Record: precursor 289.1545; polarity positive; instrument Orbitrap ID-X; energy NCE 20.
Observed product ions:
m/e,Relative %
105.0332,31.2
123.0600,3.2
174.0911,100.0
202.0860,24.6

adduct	[M+H]+
fragments	202.0860 C12H12NO2+, 174.0911 C11H12NO+, 105.0332 C7H5O+
formula	C16H20N2O3
groups	amide; benzene ring; morpholine; pyrrolidine
smiles	C1COCCN1C(=O)C1CCCN1C(=O)c1ccccc1
